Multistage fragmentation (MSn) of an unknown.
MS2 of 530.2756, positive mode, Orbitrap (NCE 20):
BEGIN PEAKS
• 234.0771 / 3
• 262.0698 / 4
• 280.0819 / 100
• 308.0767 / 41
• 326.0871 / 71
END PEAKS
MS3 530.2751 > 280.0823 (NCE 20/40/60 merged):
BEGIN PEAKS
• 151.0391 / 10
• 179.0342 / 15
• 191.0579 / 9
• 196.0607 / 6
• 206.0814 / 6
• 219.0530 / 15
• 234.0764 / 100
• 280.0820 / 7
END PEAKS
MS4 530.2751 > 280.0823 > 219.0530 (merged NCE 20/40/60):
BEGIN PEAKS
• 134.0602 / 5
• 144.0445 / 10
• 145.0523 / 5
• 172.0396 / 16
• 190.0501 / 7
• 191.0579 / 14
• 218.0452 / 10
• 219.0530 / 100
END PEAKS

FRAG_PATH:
C29H40NO8+ -(C16H26O2)-> C13H14NO6+ -(C2H5O2)-> C11H9NO4+
Which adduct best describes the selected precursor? [M+H]+. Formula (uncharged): C29H39NO8. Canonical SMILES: COc1cc2c(c(O)c1OCC=C(C)CCC=C(C)CCC=C(C)C)CN(C(CCC(=O)O)C(=O)O)C2=O.
